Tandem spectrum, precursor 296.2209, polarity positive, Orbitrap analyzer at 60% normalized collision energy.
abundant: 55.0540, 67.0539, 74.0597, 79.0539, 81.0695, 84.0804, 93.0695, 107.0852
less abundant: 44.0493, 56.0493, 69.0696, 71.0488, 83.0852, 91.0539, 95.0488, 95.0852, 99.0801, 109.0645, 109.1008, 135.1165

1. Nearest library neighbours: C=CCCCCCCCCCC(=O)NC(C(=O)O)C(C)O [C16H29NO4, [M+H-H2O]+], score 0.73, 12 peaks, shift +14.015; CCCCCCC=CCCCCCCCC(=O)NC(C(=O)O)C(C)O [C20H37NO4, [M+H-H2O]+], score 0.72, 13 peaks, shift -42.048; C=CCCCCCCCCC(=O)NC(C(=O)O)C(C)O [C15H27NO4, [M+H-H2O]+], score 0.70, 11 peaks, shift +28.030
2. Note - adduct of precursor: [M+H]+
3. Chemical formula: C17H29NO3
4. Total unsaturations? 4
5. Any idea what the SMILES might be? CC(O)(CC(=O)NC1CCOC2(CCCCC2)C1)C1CC1
